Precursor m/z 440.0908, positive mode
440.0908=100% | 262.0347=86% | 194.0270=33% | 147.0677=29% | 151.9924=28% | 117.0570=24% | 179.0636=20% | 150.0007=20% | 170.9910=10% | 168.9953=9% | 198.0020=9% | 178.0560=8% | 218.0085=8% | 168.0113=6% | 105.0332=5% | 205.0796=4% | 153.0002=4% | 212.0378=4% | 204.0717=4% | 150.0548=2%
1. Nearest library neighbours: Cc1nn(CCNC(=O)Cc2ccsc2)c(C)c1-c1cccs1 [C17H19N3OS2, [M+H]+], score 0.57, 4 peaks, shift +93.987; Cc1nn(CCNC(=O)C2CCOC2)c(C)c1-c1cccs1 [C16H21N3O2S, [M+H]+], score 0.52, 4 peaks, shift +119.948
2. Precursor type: [M+H]+
3. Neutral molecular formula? C19H19F2N3O3S2
4. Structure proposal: Cc1nn(CCNC(=O)c2ccccc2S(=O)(=O)C(F)F)c(C)c1-c1ccsc1
5. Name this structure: 2-difluoromethanesulfonyl-N-{2-[3,5-dimethyl-4-(thiophen-3-yl)-1H-pyrazol-1-yl]ethyl}benzamide
6. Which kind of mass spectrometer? Orbitrap ID-X
7. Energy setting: stepped or merged NCE 20/45/60
